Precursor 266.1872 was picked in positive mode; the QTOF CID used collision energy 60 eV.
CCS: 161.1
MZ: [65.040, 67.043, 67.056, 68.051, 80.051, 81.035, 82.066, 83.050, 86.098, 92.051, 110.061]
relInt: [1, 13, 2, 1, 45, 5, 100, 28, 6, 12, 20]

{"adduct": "[M+H]+", "formula": "C14H23N3O2", "groups": "tertiary amine; urea; piperidine; furan", "smiles": "CCNC(=O)NCC(c1ccco1)N1CCCCC1", "name": "3-ethyl-1-[2-(furan-2-yl)-2-(piperidin-1-yl)ethyl]urea"}
